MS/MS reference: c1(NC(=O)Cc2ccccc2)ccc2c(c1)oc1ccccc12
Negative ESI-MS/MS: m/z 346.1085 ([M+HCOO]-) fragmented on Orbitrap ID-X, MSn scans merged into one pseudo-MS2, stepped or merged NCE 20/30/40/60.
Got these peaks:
Major (over 30%): 300.1028 91.0552. Moderate (5 to 30%): 182.0609 44.9978. Minor (up to 5%): 117.0345.
